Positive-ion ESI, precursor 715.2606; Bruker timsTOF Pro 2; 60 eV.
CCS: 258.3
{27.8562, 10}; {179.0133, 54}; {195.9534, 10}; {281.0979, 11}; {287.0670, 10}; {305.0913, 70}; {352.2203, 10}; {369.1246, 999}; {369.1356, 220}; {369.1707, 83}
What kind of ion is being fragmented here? [2M+Na]+
What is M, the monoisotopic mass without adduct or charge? 346.1351
So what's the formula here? C18H22N2O3S
Determine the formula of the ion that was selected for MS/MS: C36H44N4NaO6S2+
rdbe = 9
What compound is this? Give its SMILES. CCc1cnccc1C(=O)NC(C)CS(=O)(=O)c1ccc(C)cc1
